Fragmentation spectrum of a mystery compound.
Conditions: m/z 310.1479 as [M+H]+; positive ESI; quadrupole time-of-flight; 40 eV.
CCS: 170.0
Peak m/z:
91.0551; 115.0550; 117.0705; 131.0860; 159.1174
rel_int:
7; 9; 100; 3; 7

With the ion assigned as [M+H]+, the free molecule has mass 310.1479 - 1.0073 = 309.1406.
Formula: C16H23NO3S, +2.5 ppm, RDBE 6 (one of 25 candidates at 10 ppm).
Which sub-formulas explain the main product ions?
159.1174 C12H15+, loss of C4H9NO3S
117.0705 C9H9+, loss of C7H15NO3S
115.0550 C9H7+, loss of C7H17NO3S
91.0551 C7H7+, loss of C9H17NO3S; benzyl/tropylium
Fragment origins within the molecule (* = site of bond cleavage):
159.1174 *CC1(C)CCCc2ccccc21
117.0705 *CCCc1ccccc1*
115.0550 *CCCc1ccccc1*
91.0551 *Cc1ccccc1*
ID: CCS(=O)(=O)CC(=O)NCC1(C)CCCc2ccccc21  FORMULA: C16H23NO3S
